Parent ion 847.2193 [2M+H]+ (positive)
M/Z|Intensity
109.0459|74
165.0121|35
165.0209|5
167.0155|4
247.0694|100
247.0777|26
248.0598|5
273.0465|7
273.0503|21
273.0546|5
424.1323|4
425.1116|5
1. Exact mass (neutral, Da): 423.1053
2. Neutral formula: C22H18FN3O3S
3. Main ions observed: 165.0121 C7H5N2OS+
4. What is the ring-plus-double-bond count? 15
5. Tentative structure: Cc1nn(Cc2ccc(F)cc2)c2sc(C(=O)NC(C(=O)O)c3ccccc3)cc12
6. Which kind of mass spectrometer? Bruker timsTOF Pro 2
7. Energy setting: 60 eV
8. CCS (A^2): 289.6
